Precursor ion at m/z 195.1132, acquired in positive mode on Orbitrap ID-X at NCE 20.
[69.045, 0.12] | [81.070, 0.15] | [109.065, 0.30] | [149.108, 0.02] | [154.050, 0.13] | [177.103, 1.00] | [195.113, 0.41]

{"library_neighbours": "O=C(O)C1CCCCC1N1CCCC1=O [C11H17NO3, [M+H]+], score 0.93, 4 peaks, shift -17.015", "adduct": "[M+H]+", "neutral_mass": "194.1055", "candidate_formulas": "C10H14N2O2 (+2.0 ppm), C7H15FN2O3 (-3.8 ppm)", "formula": "C10H14N2O2", "precursor_ion": "C10H15N2O2+", "fragments": "177.103 C10H13N2O+, 109.065 C7H9O+, 81.070 C6H9+, 69.045 C3H5N2+", "neutral_losses": "H2O (water) to 177.103", "smiles": "O=C(O)C1CCCCC1n1cccn1"}
